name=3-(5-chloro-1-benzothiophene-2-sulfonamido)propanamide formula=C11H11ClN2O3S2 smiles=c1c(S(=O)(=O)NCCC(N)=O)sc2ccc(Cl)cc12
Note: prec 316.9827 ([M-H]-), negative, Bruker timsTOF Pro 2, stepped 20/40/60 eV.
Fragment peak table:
316.9828;100 C11H10ClN2O3S2-
245.9456;42 C8H5ClNO2S2-
166.9729;39 C8H4ClS-
77.9660;21 NO2S-
181.9829;9
105.9971;9 C2H4NO2S-
106.9920;6
253.0220;6
CCS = 168.8
